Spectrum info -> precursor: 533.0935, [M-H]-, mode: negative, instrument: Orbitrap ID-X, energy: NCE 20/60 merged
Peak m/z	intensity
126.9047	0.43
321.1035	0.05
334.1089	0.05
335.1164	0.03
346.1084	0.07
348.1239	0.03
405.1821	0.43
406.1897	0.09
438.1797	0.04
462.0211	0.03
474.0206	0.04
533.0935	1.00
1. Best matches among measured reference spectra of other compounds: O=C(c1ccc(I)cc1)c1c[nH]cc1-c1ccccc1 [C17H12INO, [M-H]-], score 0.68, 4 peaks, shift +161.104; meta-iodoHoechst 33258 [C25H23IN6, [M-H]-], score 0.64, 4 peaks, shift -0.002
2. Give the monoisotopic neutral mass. 534.1029
3. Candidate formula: C25H23IN6
4. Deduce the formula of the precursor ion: C25H22IN6-
5. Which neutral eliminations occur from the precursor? I (an iodine radical) to 406.1897, HI (hydrogen iodide) to 405.1821
6. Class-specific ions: 126.9047 = iodide
7. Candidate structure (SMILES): CN1CCN(c2ccc3nc(-c4ccc5nc(-c6ccccc6I)[nH]c5c4)[nH]c3c2)CC1
8. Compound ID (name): ortho-iodoHoechst 33258
